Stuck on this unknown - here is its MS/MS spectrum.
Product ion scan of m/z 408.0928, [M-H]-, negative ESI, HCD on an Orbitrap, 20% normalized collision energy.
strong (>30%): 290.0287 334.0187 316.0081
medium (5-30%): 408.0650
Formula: C18H24BrN3O3
Smiles: CC(C)(C)OC(=O)N1C2CCC(C2)C1C(=O)Nc1ccc(Br)cc1N
